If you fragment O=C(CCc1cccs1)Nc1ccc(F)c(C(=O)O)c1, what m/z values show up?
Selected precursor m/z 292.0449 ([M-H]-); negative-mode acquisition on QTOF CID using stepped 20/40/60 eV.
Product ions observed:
over 30%	111.027 [C6H7S-], 248.055 [C13H11FNOS-]
5 to 30%	137.008, 178.033, 176.052 [C10H7FNO-]
up to 5%	109.012 [C6H5S-]
CCS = 175.0
